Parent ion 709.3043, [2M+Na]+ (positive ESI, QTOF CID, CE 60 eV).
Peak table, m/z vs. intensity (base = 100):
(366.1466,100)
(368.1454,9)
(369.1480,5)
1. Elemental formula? C15H25N3O4S
2. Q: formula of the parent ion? C30H50N6NaO8S2+
3. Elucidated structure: C1CC(C(=O)Nc2nc(CS(C)(=O)=O)no2)CCC1C(C)(C)C
4. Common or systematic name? 4-tert-butyl-N-[3-(methanesulfonylmethyl)-1,2,4-oxadiazol-5-yl]cyclohexane-1-carboxamide
